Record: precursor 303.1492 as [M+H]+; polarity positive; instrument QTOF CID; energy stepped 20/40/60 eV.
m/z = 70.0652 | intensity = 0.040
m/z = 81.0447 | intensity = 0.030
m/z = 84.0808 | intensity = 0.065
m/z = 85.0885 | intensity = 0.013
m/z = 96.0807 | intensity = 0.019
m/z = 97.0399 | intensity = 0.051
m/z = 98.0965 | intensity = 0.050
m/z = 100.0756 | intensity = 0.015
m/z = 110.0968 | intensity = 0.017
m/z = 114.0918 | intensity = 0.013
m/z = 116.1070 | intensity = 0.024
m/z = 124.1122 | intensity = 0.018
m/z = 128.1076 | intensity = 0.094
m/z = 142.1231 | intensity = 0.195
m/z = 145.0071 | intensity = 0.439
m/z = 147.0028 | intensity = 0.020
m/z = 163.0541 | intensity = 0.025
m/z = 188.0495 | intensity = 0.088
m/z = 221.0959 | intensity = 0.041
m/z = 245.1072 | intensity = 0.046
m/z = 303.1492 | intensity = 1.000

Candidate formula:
C12H22N4O3S
Rings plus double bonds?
4
Name:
N-[2-(2,6-dimethylmorpholin-4-yl)ethyl]-1-methyl-1H-pyrazole-4-sulfonamide
Structure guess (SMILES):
C1(C)CN(CCNS(=O)(=O)c2cnn(C)c2)CC(C)O1
